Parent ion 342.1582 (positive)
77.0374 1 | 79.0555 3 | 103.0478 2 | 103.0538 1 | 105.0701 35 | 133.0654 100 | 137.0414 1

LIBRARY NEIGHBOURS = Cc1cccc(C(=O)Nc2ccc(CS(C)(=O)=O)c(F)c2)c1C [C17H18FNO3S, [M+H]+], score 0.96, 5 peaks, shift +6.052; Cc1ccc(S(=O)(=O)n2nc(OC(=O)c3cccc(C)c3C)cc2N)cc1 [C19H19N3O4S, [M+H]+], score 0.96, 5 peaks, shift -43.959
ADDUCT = [M+Na]+
FORMULA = C20H21N3O
FRAGMENTS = 133.0654 C9H9O+; 105.0701 C8H9+
SMILES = CCc1cccc(C)c1NC(=O)Cn1cc(-c2ccccc2)cn1
INSTRUMENT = Bruker timsTOF Pro 2
COLLISION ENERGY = 40 eV
CCS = 192.8
